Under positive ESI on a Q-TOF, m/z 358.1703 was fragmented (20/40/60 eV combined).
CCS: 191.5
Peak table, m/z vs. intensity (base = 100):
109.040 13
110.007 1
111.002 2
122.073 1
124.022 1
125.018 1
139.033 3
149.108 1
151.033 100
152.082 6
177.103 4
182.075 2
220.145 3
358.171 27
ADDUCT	[M+H]+
FORMULA	C18H23N5OS
GROUPS	amide, imidazole, pyrazole, thiazole
SMILES	Cc1nc2sccn2c1CN(C)C(=O)c1cc(C)n(C(C)C2CC2)n1
